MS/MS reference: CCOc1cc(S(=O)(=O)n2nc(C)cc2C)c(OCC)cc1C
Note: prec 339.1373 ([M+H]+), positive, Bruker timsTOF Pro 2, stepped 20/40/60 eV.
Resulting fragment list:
mz           Height
-------------------------
243.0692     18
199.0434     56
195.1028     21
179.1072     59
171.0117     23
167.0712     13
151.0762     100
139.0397     29
136.0528     20
123.0448     14
111.0446     15
91.0550      16
CCS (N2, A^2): 175.7
